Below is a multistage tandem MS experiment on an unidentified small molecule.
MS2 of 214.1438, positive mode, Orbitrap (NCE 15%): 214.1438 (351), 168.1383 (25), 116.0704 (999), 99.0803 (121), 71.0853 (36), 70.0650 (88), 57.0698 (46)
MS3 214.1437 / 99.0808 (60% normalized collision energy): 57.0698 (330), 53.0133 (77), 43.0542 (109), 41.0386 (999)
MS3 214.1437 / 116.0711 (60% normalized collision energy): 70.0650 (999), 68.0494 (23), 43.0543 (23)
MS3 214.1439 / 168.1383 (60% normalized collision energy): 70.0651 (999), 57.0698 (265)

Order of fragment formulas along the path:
C11H20NO3+, minus C5H9NO2 gives C6H11O+
C11H20NO3+, minus C6H10O gives C5H10NO2+
C11H20NO3+, minus CH2O2 gives C10H18NO+
Adduct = [M+H]+
Formula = C11H19NO3
Smiles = CC(C)(C)CC(=O)N1CCCC1C(=O)O
